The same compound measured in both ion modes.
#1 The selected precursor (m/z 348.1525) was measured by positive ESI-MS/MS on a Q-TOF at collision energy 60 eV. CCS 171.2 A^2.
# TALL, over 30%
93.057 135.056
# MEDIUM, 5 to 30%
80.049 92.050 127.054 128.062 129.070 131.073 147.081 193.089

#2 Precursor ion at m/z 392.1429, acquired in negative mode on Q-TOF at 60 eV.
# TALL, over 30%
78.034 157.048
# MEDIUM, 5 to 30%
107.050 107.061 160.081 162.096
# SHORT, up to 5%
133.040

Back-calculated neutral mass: 347.1452 from 348.1525 as [M+H]+, 347.1447 from 392.1429 as [M+HCOO]-.
Question: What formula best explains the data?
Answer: C18H19F2N3O2
Question: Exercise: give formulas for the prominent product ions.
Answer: from the [M+H]+ precursor, 147.081 C10H11O+, 135.056 C7H7N2O+, 129.070 C10H9+, 93.057 C6H7N+, 92.050 C6H6N+
Question: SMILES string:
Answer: O=C(NCc1cccnc1)NC1CCCc2cc(OC(F)F)ccc21
Question: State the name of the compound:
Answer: 3-[6-(difluoromethoxy)-1,2,3,4-tetrahydronaphthalen-1-yl]-1-[(pyridin-3-yl)methyl]urea
